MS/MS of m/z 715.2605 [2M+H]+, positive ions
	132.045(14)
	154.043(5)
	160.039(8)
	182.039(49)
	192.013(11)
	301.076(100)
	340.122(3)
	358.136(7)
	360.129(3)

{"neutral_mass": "357.1259", "formula": "C17H19N5O2S", "precursor_ion": "C34H39N10O4S2+", "fragments": "301.076 C14H13N4O2S+, 182.039 C7H8N3OS+, 160.039 C9H6NO2+, 154.043 C6H8N3S+, 132.045 C8H6NO+", "smiles": "O=C(CSc1nncn1C1CC1)Nc1cccc(C(=O)NC2CC2)c1", "instrument": "Bruker timsTOF Pro 2", "collision_energy": "60 eV", "ccs": "254.4"}
